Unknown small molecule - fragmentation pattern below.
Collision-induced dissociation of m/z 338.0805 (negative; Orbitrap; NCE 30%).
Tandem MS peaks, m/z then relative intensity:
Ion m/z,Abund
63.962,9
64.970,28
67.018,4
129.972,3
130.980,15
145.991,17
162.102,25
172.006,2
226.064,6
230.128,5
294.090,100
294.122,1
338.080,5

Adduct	[M-H]-
Formula	C14H17N3O5S
Smiles	Cn1cc(C(=O)O)c(C2CCCN(S(=O)(=O)c3ccoc3)C2)n1
